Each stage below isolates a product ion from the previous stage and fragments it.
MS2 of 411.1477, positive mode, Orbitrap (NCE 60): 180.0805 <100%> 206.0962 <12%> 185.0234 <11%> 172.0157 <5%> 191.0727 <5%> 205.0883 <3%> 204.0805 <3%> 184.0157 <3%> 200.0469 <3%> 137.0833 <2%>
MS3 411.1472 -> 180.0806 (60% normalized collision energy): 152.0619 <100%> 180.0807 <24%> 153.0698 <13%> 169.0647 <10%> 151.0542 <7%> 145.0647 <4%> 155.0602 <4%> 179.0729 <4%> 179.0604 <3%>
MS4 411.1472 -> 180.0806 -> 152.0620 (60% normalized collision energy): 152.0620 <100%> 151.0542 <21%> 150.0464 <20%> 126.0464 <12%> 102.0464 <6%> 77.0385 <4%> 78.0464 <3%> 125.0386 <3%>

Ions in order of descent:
C23H24ClN2O3+ -(C10H14ClNO3)-> C13H10N+ -(CH2N)-> C12H8+
ADDUCT	[M+H]+
FORMULA	C23H23ClN2O3
SMILES	COc1cc(NCC(O)Cn2c3ccccc3c3ccccc32)c(OC)cc1Cl
